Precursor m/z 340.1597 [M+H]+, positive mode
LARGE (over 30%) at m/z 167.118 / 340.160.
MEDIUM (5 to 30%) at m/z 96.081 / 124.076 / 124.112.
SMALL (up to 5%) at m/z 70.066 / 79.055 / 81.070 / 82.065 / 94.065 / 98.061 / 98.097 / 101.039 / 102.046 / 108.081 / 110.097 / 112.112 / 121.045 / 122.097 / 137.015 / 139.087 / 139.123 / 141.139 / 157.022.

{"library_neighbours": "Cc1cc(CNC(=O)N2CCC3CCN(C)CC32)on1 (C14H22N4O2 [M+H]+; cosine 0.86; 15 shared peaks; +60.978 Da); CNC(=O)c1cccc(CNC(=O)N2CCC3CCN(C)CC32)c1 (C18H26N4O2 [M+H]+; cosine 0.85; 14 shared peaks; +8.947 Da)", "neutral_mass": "339.1514", "candidate_formulas": "C18H21N5S (+1.9 ppm), C17H23ClFN3O (+3.1 ppm), C10H19F6N5O (+9.0 ppm); 42 CHNOPSFCl formulas within 10 ppm", "formula": "C17H23ClFN3O", "precursor_ion": "C17H24ClFN3O+", "fragments": "167.118 C9H15N2O+; 157.022 C8H7ClF+; 141.139 C8H17N2+; 124.112 C8H14N+; 124.076 C7H10NO+; 110.097 C7H12N+; 108.081 C7H10N+; 96.081 C6H10N+", "smiles": "C12(CCN(C)C1)CCN(C(=O)NCCc1ccc(F)cc1Cl)C2", "instrument": "Bruker timsTOF Pro 2", "collision_energy": "stepped 20/40/60 eV", "ccs": "170.8"}
